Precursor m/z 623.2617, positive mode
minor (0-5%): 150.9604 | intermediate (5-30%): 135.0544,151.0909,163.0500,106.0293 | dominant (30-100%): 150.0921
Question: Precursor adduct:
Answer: [2M+H]+
Question: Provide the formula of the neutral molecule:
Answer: C17H17N3O3
Question: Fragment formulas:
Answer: 163.0500 C8H7N2O2+, 150.0921 C9H12NO+, 135.0544 C7H7N2O+, 106.0293 C6H4NO+
Question: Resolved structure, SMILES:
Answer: O=C(NCC(=O)N1CCCc2cccc(O)c21)c1cccnc1
Question: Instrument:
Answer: Bruker timsTOF Pro 2
Question: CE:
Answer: 60 eV
Question: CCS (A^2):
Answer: 243.9
